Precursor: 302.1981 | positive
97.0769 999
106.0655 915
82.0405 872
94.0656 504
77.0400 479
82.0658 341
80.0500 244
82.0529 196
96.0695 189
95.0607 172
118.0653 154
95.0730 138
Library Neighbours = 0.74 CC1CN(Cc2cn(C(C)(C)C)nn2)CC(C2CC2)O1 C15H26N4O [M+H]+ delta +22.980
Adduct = [M+H]+
Candidate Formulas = C16H23N5O (+1.9 ppm), C13H24FN5O2 (-1.9 ppm), C14H28N3O2P (-3.6 ppm); 10 CHNOPSFCl formulas within 10 ppm
Formula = C16H23N5O
Fragments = 106.0655 C7H8N+; 94.0656 C6H8N+; 82.0529 C4H6N2+; 82.0405 C3H4N3+; 77.0400 C6H5+
Diagnostic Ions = 77.0400 = phenyl
Smiles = CN(CC(=O)Nc1ccccc1)Cc1cn(C(C)(C)C)nn1
Name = 2-{[(1-tert-butyl-1H-1,2,3-triazol-4-yl)methyl](methyl)amino}-N-phenylacetamide
Instrument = Bruker timsTOF Pro 2
Collision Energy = 60 eV
Ccs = 179.1
